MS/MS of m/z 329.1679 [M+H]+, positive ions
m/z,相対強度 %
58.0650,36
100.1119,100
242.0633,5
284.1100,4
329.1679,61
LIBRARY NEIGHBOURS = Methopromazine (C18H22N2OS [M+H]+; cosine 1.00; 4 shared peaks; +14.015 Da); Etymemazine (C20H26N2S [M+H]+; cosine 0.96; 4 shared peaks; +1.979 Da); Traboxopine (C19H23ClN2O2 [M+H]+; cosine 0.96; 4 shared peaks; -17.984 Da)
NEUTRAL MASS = 328.1609
CANDIDATE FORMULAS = C19H24N2OS (-0.9 ppm), C11H28N4O3S2 (+1.0 ppm), C21H25ClO (+3.7 ppm); 19 CHNOPSFCl formulas within 5 ppm
FORMULA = C19H24N2OS
FRAGMENTS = 284.1100 C17H18NOS+; 242.0633 C14H12NOS+; 100.1119 C6H14N+; 58.0650 C3H8N+
CLASS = Benzothiazines / Phenothiazines
NAME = Levomepromazine
SMILES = COc1ccc2c(c1)N(CC(C)CN(C)C)c1ccccc1S2
INSTRUMENT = Orbitrap ID-X
COLLISION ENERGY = NCE 20
